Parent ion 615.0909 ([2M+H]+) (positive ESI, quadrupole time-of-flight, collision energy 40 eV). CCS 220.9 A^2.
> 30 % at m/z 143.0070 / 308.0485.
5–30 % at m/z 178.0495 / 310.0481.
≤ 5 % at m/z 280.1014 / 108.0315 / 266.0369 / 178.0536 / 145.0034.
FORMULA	C15H11ClFNO3
SMILES	c1ccc(COc2cccc3c2NC(=O)CO3)c(Cl)c1F
NAME	5-[(2-chloro-3-fluorophenyl)methoxy]-3,4-dihydro-2H-1,4-benzoxazin-3-one
